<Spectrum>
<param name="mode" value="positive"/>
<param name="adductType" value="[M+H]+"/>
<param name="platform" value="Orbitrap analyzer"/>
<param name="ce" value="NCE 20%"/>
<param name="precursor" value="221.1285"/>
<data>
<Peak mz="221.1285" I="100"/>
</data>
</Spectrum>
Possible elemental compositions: C12H16N2O2 (+0.2 ppm), C7H17ClN6 (+4.1 ppm), C9H17FN2O3 (-5.0 ppm). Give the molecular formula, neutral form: C12H16N2O2.
